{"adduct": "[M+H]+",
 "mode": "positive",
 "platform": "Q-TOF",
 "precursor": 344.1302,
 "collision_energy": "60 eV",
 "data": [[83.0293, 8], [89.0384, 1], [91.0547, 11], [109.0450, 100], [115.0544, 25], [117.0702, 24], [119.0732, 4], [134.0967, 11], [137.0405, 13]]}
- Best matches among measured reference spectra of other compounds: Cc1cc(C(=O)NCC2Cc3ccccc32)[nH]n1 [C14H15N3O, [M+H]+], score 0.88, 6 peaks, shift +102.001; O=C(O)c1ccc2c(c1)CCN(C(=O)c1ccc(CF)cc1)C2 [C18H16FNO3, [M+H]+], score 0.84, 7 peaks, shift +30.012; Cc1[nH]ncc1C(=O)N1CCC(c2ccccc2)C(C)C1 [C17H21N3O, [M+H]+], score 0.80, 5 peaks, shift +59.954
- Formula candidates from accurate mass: C19H18FNO4 (+2.7 ppm), C19H21NO3S (-3.8 ppm), C14H27ClFNOS2 (+6.6 ppm); 66 CHNOPSFCl formulas within 10 ppm
- Best-fit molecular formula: C19H18FNO4
- Fragment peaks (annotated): 117.0702 C9H9+; 115.0544 C9H7+; 109.0450 C7H6F+
- What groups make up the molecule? carboxylic acid, amide, benzene ring, aryl fluoride
- Identify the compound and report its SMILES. CC(CNC(=O)C1Cc2cc(F)ccc2O1)(C(=O)O)c1ccccc1
